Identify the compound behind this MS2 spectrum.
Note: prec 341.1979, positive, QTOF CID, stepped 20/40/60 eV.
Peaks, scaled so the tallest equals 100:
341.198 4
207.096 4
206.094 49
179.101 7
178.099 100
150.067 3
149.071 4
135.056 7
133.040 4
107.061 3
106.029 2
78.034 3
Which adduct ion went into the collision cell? [M+H]+
What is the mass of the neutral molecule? 340.1899
State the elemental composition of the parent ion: C19H25N4O2+
Can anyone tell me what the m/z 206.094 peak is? C10H12N3O2+
What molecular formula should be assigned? C19H24N4O2
Substructure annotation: amide; aniline nitrogen; benzene ring; pyridine
Suggested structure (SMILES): CCNC(=O)c1ccc(NCC(=O)Nc2c(C)cc(C)cc2C)nc1
Which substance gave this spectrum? N-ethyl-6-({[(2,4,6-trimethylphenyl)carbamoyl]methyl}amino)pyridine-3-carboxamide
